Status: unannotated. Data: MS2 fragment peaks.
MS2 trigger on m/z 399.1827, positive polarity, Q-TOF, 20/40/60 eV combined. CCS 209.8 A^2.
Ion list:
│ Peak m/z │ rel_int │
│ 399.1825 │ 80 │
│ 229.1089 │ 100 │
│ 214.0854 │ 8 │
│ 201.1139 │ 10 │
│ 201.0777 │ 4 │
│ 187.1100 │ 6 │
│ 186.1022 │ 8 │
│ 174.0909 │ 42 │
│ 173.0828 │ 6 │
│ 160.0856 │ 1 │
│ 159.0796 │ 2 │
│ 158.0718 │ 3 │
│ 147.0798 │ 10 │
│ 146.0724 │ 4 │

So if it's [M+H]+, the molecule itself is 399.1827 - 1.0073 = 398.1754 Da.
Elemental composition C24H22N4O2 (+2.9 ppm, RDBE 16), picked from 104 formulas within 10 ppm.
The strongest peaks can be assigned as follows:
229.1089 C12H13N4O+, loss of C12H10O
201.1139 C11H13N4+, loss of C13H10O2
201.0777 C10H9N4O+, loss of C14H14O
173.0828 C9H9N4+, loss of C15H14O2
146.0724 C8H8N3+, loss of C16H15NO2
Substructures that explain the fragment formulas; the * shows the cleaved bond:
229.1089 *C(C)C(=O)Nc1cccc(-c2nncn2C)c1
201.0777 *C(=O)Nc1cccc(-c2nncn2C)c1
173.0828 *Nc1cccc(-c2nncn2C)c1
146.0724 *c1cccc(-c2nncn2*)c1
Formula C24H22N4O2 - structure CC(Oc1ccc(-c2ccccc2)cc1)C(=O)Nc1cccc(-c2nncn2C)c1.
